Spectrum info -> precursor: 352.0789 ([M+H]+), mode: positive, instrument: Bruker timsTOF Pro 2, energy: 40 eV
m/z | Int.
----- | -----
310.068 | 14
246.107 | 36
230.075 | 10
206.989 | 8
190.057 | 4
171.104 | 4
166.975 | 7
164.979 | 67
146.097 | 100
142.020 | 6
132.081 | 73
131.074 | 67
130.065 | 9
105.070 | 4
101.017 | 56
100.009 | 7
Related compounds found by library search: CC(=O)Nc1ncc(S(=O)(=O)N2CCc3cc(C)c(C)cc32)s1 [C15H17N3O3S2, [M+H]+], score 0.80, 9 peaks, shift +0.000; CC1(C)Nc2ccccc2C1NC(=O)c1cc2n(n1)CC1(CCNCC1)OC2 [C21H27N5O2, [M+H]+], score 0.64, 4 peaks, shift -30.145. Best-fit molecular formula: C15H17N3O3S2. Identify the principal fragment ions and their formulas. 146.097 C10H12N+, 132.081 C9H10N+, 131.074 C9H9N+. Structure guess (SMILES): CC(=O)Nc1ncc(S(=O)(=O)N2c3ccccc3CC2(C)C)s1. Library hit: N-{5-[(2,2-dimethyl-2,3-dihydro-1H-indol-1-yl)sulfonyl]-1,3-thiazol-2-yl}acetamide.
